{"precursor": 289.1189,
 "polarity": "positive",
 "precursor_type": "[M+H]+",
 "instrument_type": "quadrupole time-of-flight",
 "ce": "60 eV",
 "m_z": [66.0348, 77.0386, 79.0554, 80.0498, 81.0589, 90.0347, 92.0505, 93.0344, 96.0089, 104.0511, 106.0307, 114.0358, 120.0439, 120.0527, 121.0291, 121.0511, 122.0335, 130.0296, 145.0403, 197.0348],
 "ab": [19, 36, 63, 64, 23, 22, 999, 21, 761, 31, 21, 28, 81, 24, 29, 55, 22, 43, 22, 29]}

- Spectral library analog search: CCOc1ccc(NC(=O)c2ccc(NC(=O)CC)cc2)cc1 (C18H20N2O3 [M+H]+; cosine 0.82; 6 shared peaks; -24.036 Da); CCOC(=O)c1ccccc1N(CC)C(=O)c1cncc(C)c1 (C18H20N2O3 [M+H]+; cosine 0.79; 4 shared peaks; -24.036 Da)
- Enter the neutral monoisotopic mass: 288.1110
- Which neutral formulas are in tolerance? C7H18ClFN6O3 (+1.1 ppm), C12H17FN2O5 (-1.8 ppm), C15H16N2O4 (+2.1 ppm); 38 CHNOPSFCl formulas within 10 ppm
- What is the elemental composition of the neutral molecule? C15H16N2O4
- Candidate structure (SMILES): CC(C)(C)c1nc(C(=O)Nc2cccc(C(=O)O)c2)co1
